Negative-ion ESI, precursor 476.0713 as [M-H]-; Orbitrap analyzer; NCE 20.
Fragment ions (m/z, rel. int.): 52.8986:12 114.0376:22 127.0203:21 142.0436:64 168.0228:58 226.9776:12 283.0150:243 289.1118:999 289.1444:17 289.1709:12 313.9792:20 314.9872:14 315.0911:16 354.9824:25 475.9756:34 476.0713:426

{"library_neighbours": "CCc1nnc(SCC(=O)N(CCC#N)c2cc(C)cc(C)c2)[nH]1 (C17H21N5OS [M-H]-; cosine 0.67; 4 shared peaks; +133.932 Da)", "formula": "C21H21Cl2N5O2S", "fragments": "283.0150 C11H9Cl2N4O-, 168.0228 C8H7ClNO-, 142.0436 C7H9ClN-", "smiles": "CC(NC(=O)CSc1nnc(CC(=O)Nc2ccc(Cl)c(Cl)c2)n1C)c1ccccc1"}
